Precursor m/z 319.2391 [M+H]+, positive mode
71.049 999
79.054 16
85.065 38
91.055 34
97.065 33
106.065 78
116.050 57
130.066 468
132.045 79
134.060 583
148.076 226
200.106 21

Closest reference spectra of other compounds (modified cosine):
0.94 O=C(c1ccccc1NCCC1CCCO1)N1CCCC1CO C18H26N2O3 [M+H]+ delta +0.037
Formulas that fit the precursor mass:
C12H30N8S (+1.3 ppm), C19H30N2O2 (+3.4 ppm), C14H31ClN6 (+6.1 ppm); 10 CHNOPSFCl formulas within 10 ppm
Determine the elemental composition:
C19H30N2O2
Note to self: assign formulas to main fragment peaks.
134.060 C8H8NO+, 130.066 C9H8N+, 71.049 C4H7O+
Which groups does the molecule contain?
amide; aniline nitrogen; benzene ring
Structure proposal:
CCCN(C(=O)c1ccccc1NCCC1CCCO1)C(C)C
Instrument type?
Bruker timsTOF Pro 2
CE:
40 eV
Collision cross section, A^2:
181.9
